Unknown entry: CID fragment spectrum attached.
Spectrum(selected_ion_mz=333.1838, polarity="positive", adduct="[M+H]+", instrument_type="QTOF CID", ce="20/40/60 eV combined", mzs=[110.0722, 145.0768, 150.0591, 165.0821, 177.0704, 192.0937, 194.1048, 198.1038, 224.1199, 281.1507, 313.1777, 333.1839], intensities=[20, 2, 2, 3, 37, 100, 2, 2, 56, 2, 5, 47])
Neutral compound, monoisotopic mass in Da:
332.1761
Deduce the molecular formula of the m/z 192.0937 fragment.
C10H11FN3+
Determine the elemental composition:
C16H21FN6O
Compute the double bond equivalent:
9
State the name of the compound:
4-ethyl-5-fluoro-6-[(2S,4R)-4-methoxy-2-{5H,6H,7H-pyrrolo[2,1-c][1,2,4]triazol-3-yl}pyrrolidin-1-yl]pyrimidine
Suggested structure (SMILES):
CCc1ncnc(N2CC(OC)CC2c2nnc3n2CCC3)c1F
